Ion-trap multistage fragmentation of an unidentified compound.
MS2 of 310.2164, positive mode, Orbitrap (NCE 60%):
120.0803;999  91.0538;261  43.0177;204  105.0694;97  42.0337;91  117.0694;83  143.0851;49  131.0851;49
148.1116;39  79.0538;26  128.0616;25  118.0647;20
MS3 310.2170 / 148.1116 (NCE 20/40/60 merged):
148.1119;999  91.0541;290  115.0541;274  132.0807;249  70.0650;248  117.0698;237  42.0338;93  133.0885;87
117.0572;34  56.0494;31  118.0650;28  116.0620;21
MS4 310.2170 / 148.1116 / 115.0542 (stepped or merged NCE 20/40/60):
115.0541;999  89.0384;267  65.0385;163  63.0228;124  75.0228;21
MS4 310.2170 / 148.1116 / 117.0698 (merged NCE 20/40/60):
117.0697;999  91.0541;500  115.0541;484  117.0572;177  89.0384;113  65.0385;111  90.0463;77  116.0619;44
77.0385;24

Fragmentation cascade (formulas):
C21H28NO+, minus C11H14O gives C10H14N+, minus CH7N gives C9H7+
C21H28NO+, minus C11H14O gives C10H14N+, minus CH5N gives C9H9+
adduct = [M+H]+
formula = C21H27NO
smiles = CC1C(c2ccccc2)N(C)C(c2ccccc2)C(C)C1(C)O
